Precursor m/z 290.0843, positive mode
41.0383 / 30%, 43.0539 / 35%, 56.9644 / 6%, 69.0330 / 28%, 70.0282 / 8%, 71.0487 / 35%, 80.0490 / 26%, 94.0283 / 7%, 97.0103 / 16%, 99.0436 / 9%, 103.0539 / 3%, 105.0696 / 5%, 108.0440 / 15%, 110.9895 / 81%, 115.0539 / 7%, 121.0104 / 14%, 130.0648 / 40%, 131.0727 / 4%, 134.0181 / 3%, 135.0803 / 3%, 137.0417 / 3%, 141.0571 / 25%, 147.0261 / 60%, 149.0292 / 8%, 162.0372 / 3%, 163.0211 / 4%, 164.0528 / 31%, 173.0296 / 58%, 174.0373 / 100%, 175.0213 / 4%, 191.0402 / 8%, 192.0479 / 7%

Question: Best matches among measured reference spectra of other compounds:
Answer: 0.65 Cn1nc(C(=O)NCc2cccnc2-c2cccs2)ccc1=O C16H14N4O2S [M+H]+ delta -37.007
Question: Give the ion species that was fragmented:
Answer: [M+H-H2O]+
Question: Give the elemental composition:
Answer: C15H17NO4S
Question: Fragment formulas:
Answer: 174.0373 C10H8NS+, 173.0296 C10H7NS+, 164.0528 C9H10NS+, 147.0261 C9H7S+, 71.0487 C4H7O+, 69.0330 C4H5O+, 43.0539 C3H7+, 41.0383 C3H5+
Question: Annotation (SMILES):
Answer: C1COCC1C(=O)NCC(O)c1ccc(-c2cccs2)o1
Question: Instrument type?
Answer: Orbitrap ID-X
Question: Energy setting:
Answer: 60% (normalized)
